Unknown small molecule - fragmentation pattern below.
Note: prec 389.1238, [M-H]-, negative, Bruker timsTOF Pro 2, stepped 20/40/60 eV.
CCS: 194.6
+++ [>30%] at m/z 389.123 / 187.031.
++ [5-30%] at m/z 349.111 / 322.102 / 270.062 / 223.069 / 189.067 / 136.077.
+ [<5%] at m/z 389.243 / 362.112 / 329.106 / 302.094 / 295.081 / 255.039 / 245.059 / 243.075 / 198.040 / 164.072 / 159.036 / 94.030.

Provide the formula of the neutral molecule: C19H17F3N4O2. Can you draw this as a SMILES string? CC(C)c1cc(C(=O)Nc2cnn(-c3ccccc3)c2C(F)(F)F)cc(O)n1.
